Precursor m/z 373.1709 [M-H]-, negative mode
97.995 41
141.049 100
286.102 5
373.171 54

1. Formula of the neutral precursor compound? C19H26N4O2S
2. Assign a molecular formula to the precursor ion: C19H25N4O2S-
3. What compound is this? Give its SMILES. C(CN1CCOCC1)(NC(=O)Nc1ncc(C(C)C)s1)c1ccccc1
4. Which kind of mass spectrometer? Bruker timsTOF Pro 2
5. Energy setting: stepped 20/40/60 eV
6. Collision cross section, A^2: 200.5
